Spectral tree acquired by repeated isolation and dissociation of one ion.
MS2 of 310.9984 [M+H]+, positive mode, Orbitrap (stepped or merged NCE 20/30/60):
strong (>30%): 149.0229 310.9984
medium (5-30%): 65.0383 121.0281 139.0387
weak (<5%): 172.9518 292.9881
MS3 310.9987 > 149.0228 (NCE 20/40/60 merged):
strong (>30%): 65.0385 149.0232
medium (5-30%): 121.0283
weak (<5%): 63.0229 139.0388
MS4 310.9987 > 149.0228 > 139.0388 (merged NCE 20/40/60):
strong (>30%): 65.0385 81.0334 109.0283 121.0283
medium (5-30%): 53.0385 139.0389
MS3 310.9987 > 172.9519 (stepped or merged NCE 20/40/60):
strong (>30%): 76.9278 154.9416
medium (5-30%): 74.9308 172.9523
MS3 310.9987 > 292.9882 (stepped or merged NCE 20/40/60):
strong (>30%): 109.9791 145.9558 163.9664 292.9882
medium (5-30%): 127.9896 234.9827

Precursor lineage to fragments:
C13H9Cl2N2O3+ -(C5H4Cl2N2)-> C8H5O3+
C13H9Cl2N2O3+ -(H2O)-> C13H7Cl2N2O2+
- What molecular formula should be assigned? C13H8Cl2N2O3
- SMILES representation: O1COc2ccc(C(=O)Nc3ncc(Cl)cc3Cl)cc21
